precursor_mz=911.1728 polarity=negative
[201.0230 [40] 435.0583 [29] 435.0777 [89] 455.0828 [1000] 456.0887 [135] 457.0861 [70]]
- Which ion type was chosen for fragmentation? [2M-H]-
- What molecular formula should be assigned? C20H22ClFN2O5S
- MS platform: Bruker timsTOF Pro 2
- Energy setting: stepped 20/40/60 eV
